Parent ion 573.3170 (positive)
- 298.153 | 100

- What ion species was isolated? [2M+Na]+
- What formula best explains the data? C15H21N3O2
- Which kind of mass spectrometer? Bruker timsTOF Pro 2
- Collision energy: 20/40 eV combined
- Collision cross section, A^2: 241.0
